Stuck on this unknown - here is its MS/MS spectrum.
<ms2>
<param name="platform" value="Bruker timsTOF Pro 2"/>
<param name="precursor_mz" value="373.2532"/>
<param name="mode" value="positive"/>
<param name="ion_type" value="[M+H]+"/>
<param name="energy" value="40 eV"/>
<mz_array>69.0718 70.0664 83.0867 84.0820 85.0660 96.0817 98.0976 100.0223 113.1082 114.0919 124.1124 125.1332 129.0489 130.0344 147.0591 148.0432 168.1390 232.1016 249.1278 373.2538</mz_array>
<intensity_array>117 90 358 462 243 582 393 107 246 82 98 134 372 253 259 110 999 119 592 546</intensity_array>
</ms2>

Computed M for [M+H]+: 373.2532 - 1.0073 = 372.2459
Formula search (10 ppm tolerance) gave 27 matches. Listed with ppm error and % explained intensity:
C17H30F2N6O +2.7 ppm, 83%
C19H36N2O3S +3.4 ppm, 92%
C20H29FN6 +5.8 ppm, 55%
C16H32N6O4 -6.9 ppm, 64%
C19H33FN2O4 +9.4 ppm, 64%
The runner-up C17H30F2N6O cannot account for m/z 129.0489, which C19H36N2O3S explains as C5H9N2S+.
Chosen: C19H36N2O3S. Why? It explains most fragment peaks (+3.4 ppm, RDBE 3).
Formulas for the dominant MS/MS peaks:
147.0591 C5H11N2OS+, loss of C14H26O2
130.0344 C5H8NOS+, loss of C14H29NO2
129.0489 C5H9N2S+, loss of C14H28O3
98.0976 C6H12N+, loss of C13H25NO3S
96.0817 C6H10N+, loss of C13H27NO3S
84.0820 C5H10N+, loss of C14H27NO3S; tetrahydropyridinium (piperidine type)
83.0867 C6H11+, loss of C13H26N2O3S
Match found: C19H36N2O3S / CC1CC(NC2CCN(S(=O)(=O)C3CCOCC3)CC2)CC(C)(C)C1
